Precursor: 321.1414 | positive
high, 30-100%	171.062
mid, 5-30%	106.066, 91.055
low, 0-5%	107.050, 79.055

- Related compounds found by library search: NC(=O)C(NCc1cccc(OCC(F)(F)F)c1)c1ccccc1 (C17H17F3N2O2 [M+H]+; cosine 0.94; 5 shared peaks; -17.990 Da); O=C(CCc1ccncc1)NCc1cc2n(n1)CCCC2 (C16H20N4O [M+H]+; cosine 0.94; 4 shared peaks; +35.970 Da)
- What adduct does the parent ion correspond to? [M+H]+
- Formula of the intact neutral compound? C17H18F2N2O2
- Which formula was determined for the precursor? C17H19F2N2O2+
- Diagnostic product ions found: 91.055 = benzyl/tropylium
- Compound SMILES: NC(=O)C(NCc1cccc(OCC(F)F)c1)c1ccccc1
- Which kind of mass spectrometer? Bruker timsTOF Pro 2
- Which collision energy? 40 eV
- CCS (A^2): 174.8
